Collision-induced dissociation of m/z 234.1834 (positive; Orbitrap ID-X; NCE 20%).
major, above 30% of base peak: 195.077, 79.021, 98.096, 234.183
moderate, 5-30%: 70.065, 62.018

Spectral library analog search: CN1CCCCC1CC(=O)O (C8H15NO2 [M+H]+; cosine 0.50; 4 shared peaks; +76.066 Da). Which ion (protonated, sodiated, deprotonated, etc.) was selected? [M+Na]+. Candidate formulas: C13H25NO (+2.7 ppm). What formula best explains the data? C13H25NO. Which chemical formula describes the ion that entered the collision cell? C13H25NNaO+. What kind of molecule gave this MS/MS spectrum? Monoterpenoids. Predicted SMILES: CCNC(=O)C1CC(C)CCC1C(C)C. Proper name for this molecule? Ethyl menthane carboxamide.
